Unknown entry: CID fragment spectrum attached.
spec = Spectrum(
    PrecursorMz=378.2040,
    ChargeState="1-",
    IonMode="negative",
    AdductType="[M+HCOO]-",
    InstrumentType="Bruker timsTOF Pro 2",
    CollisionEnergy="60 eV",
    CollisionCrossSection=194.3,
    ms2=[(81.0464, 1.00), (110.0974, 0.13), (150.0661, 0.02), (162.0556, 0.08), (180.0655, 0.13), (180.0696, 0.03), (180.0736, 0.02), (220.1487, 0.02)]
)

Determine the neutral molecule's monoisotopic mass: 333.2052
Write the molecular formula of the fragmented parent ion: C19H28N3O5-
What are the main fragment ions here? 180.0655 C9H10NO3-, 162.0556 C9H8NO2-, 110.0974 C7H12N-, 81.0464 C4H5N2-
Assignment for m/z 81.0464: C4H5N2-
To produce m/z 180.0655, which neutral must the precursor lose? C10H18N2O2
So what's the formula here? C18H27N3O3
RDBE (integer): 7
List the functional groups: carboxylic acid; amide; pyrazole
Molecular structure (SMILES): C(C)C(CC)n1nc(C)cc1C(=O)NC1CC2CC(C(=O)O)CC21
Q: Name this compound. 6-[3-methyl-1-(pentan-3-yl)-1H-pyrazole-5-amido]bicyclo[3.2.0]heptane-3-carboxylic acid
